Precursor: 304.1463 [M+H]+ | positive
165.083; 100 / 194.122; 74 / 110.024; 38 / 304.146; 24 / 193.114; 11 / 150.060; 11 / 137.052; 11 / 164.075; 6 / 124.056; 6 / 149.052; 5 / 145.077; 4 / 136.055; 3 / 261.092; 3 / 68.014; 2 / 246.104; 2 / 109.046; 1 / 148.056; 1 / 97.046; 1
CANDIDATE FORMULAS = C16H18FN3O2 (+2.4 ppm), C8H23ClFN7S (-5.9 ppm), C11H21N5O3S (+8.3 ppm); 27 CHNOPSFCl formulas within 10 ppm
FORMULA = C16H18FN3O2
FRAGMENTS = 194.122 C11H15FN2+, 193.114 C11H14FN2+, 165.083 C9H10FN2+, 164.075 C9H9FN2+, 150.060 C8H7FN2+, 149.052 C8H6FN2+, 124.056 C7H7FN+, 110.024 C5H4NO2+
SMILES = N1(C(=O)c2ncoc2C)CCN(CCC)c2ccc(F)cc21
INSTRUMENT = Bruker timsTOF Pro 2
COLLISION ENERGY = stepped 20/40/60 eV
CCS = 167.4
